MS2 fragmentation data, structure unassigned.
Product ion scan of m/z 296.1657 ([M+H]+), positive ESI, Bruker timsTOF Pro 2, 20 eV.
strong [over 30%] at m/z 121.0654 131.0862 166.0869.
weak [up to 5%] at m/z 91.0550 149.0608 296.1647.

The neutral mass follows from [M+H]+ as 296.1657 - 1.0073 = 295.1584 Da.
Taking C19H21NO2 from the 18 candidates at 10 ppm (+4.0 ppm error, RDBE 10).
The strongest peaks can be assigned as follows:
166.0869 C9H12NO2+, loss of C10H10
131.0862 C10H11+, loss of C9H11NO2
121.0654 C8H9O+, loss of C11H13NO
Fragment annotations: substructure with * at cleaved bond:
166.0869 *NC(=O)C(C)c1cccc(O)c1
131.0862 *C1CCCc2ccccc21
121.0654 *C(C)c1cccc(O)c1
Formula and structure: C19H21NO2; c1ccc(C(C)C(=O)NC2CCCc3ccccc32)cc1O
